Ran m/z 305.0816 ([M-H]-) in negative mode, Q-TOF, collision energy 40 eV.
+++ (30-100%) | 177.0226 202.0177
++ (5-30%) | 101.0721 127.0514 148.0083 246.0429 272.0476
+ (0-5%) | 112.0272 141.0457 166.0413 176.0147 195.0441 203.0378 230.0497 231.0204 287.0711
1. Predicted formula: C14H15ClN4O2
2. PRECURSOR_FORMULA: C14H14ClN4O2-
3. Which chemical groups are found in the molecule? amide, benzene ring, pyrazole, aryl chloride
4. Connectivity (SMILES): CNC(=O)C(C)NC(=O)c1c[nH]nc1-c1cccc(Cl)c1
